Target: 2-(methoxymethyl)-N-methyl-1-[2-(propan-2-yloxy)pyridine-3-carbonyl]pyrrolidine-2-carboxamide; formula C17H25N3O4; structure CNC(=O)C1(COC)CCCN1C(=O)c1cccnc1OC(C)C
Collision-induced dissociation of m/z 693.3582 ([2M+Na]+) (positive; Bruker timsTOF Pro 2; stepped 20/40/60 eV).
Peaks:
144.006	3	C6H3NNaO2+
195.111	12	C8H16N2NaO2+
316.127	25	C14H19N3NaO4+
358.174	100	C17H25N3NaO4+
